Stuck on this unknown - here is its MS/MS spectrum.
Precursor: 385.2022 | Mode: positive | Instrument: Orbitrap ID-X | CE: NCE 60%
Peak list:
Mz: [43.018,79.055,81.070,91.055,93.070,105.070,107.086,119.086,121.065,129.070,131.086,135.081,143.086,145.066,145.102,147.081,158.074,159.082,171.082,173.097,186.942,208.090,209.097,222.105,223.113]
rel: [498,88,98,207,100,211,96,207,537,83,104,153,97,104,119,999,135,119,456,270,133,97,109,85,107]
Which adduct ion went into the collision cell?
[M+H-H2O]+
Molecular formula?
C23H30O6
Compound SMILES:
CC(=O)OCC(=O)C1(O)CCC2C3CCC4=CC(=O)C=CC4(C)C3C(O)CC21C
Compound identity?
prednisolone acetate
